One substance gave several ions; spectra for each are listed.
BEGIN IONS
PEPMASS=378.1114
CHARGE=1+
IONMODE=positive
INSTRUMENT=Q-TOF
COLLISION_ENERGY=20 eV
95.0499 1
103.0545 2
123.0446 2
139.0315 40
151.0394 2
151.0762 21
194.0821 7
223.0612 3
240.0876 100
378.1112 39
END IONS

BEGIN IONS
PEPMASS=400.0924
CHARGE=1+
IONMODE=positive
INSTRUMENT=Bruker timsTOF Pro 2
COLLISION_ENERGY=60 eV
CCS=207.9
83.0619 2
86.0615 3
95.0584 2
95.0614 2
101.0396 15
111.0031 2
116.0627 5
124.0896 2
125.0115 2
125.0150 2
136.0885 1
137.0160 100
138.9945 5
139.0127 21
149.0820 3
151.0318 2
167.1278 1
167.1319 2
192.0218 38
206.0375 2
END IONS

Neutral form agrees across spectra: 377.1041 from 378.1114 as [M+H]+; 377.1032 from 400.0924 as [M+Na]+.
1. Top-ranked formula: C19H20ClNO5
2. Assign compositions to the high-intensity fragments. from the [M+H]+ precursor, 240.0876 C11H14NO5+; 194.0821 C10H12NO3+; 151.0762 C9H11O2+; 139.0315 C8H8Cl+
3. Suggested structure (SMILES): CCOc1cc(C(=O)NC(C)c2cccc(Cl)c2)ccc1OCC(=O)O
